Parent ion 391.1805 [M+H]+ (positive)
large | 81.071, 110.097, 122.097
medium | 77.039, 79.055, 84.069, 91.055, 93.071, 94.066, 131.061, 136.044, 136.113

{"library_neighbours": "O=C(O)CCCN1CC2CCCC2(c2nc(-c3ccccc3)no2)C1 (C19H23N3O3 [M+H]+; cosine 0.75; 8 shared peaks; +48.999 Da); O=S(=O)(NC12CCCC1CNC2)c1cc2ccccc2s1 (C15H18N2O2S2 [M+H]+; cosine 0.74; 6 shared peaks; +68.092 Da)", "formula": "C19H26N4O3S", "smiles": "CCS(=O)(=O)NCCN1CC2CCCC2(c2nc(-c3ccccc3)no2)C1", "instrument": "Bruker timsTOF Pro 2", "collision_energy": "60 eV", "ccs": "189.1"}
